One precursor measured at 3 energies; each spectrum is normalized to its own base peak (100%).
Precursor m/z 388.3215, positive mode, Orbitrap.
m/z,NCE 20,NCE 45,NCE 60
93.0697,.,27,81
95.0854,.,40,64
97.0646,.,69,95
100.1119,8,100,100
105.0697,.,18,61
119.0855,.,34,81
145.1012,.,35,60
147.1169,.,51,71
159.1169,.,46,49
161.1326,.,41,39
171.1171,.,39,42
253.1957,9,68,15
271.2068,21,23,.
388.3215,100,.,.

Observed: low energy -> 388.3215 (C25H42NO2+) base peak; high energy -> 100.1119 (C6H14N+) base peak.
adduct	[M+H]+
fragments	271.2068 C19H27O+; 253.1957 C19H25+; 171.1171 C13H15+; 161.1326 C12H17+; 159.1169 C12H15+; 147.1169 C11H15+; 145.1012 C11H13+; 119.0855 C9H11+
formula	C25H41NO2
smiles	CCN(CC)CCOC1CCC2(C)C(=CCC3C4CCC(=O)C4(C)CCC32)C1
